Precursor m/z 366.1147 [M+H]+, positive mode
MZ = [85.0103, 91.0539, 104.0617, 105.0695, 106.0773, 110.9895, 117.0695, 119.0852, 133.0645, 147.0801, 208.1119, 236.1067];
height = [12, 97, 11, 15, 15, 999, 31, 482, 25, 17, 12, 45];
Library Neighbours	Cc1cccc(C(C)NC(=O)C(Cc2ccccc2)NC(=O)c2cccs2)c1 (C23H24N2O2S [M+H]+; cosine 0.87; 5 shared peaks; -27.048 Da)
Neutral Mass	365.1086
Candidate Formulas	C12H23Cl2F2N3O3 (-2.8 ppm), C21H19NO3S (-3.1 ppm), C12H21FN5O3PS (-3.4 ppm), C10H24FN3O6S2 (-4.5 ppm), C11H15ClF3N9 (-4.6 ppm); 52 CHNOPSFCl formulas within 5 ppm
Formula	C21H19NO3S
Smiles	Cc1ccc(C(=O)COc2cccc(NC(=O)c3cccs3)c2)cc1C
Instrument	Orbitrap ID-X
Collision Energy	NCE 60
